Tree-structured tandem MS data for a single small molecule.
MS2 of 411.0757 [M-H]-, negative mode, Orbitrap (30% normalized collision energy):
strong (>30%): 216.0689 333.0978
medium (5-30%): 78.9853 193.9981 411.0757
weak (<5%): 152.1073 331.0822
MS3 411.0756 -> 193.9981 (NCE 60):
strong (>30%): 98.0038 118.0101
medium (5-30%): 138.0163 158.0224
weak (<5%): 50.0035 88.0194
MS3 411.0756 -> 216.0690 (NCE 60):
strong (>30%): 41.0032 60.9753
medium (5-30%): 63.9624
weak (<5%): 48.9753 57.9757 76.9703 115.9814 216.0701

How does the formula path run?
C16H19ClF3N2O3S- -(C9H15NO3S)-> C7H4ClF3N-
C16H19ClF3N2O3S- -(C7H5ClF3N)-> C9H14NO3S-
Elemental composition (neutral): C16H20ClF3N2O3S. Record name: N-[2-chloro-5-(trifluoromethyl)phenyl]-2-[cyclohexyl(methylsulfonyl)amino]acetamide. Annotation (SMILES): CS(=O)(=O)N(CC(=O)Nc1cc(C(F)(F)F)ccc1Cl)C1CCCCC1.
